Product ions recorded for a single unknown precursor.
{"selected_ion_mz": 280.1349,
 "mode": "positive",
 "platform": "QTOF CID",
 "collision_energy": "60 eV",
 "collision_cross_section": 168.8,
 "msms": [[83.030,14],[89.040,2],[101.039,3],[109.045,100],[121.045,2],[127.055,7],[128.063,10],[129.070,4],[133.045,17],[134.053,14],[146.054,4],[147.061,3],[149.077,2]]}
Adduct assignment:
[M+H]+
Assign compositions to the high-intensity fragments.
146.054 C10H7F+, 134.053 C9H7F+, 133.045 C9H6F+, 128.063 C10H8+, 109.045 C7H6F+
m/z 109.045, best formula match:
C7H6F+
Top-ranked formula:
C15H18FNO3
Determine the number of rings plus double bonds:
7
Write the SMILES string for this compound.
c1ccc(F)c(C2CC(NC(=O)C3(O)CCOC3)C2)c1
